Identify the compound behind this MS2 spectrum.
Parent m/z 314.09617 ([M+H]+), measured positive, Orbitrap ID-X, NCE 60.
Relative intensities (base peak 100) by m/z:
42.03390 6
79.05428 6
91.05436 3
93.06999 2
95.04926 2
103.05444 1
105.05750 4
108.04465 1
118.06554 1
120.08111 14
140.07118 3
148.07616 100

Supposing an [M+H]+ ion, M works out to 314.09617 - 1.0073 = 313.0889 Da.
Mass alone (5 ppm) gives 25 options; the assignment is C16H15N3O2S, error +1.3 ppm, RDBE 11.
Subformula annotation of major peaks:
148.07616 C9H10NO+, loss of C7H6N2OS
120.08111 C8H10N+, loss of C8H6N2O2S
105.05750 C7H7N+, loss of C9H9N2O2S
79.05428 C6H7+, loss of C10H9N3O2S
42.03390 C2H4N+, loss of C14H12N2O2S
Structural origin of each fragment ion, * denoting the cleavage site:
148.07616 *C(=O)c1ccc(N(C)C)cc1
120.08111 *c1ccc(N(C)C)cc1
79.05428 *c1ccc(*)cc1
Result: 4-(DIMETHYLAMINO)-N-[3-(THIOPHEN-2-YL)-1,2-OXAZOL-5-YL]BENZAMIDE | C16H15N3O2S | c1cc(C(=O)Nc2cc(-c3cccs3)no2)ccc1N(C)C
